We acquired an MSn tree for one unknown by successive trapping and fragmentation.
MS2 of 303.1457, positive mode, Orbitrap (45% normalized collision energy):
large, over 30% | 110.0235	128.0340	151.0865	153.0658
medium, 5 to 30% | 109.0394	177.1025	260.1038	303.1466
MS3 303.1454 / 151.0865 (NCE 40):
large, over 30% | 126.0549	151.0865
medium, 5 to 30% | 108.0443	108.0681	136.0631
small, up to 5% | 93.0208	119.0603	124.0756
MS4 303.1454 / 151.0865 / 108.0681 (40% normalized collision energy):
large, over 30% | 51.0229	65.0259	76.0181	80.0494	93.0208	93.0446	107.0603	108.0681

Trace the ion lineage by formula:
C15H19N4O3+, minus C7H8N2O2 gives C8H11N2O+, minus C2H3O gives C6H8N2+
Adduct	[M+H]+
Formula	C15H18N4O3
Smiles	COc1ccnc(N2CCN(C(=O)c3ncoc3C)CC2)c1
